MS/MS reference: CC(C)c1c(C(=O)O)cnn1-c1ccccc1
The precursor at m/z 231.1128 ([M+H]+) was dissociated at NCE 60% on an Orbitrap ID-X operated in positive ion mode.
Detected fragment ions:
strong (>30%): 91.0539 118.0649 104.0492 95.0488 171.0554 [C10H7N2O+] 145.0759 [C9H9N2+]
medium (5-30%): 77.0383 [C6H5+] 116.0492 144.0443 171.0917 [C11H11N2+] 117.0571 41.0384 [C3H5+] 128.0492 [C9H6N+] 43.0540 [C3H7+] 189.0658 [C10H9N2O2+] 197.0710 [C12H9N2O+]
